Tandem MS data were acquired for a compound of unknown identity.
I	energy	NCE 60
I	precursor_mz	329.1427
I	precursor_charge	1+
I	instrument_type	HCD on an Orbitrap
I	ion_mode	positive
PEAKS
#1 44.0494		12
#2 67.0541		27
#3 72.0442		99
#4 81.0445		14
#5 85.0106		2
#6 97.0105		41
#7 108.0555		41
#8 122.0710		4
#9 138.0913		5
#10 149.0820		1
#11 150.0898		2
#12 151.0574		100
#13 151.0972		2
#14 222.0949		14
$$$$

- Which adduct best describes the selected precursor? [M+H]+
- Give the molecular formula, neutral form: C17H20N4OS
- Top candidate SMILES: O=C(NCCn1ccn2nccc12)C1(c2cccs2)CCCC1
